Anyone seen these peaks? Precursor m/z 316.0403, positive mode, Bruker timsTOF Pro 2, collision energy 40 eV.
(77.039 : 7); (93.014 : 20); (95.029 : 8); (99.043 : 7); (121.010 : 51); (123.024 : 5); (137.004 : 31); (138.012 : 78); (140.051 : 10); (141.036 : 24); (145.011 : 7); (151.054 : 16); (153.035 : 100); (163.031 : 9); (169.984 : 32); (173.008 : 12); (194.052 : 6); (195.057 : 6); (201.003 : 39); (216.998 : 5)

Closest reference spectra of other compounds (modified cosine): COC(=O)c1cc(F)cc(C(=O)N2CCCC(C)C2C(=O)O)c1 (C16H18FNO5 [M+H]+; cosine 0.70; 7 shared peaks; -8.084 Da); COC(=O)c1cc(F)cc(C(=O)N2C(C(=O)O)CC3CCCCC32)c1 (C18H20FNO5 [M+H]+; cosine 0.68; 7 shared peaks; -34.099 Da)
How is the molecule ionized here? [M+H]+
Which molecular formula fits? C11H10FN3O5S
What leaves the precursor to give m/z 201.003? C3H5N3O2
Which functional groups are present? ester; methoxy; sulfonamide; benzene ring; aryl fluoride
Structure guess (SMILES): COC(=O)c1ccc(S(=O)(=O)Nc2noc(C)n2)c(F)c1
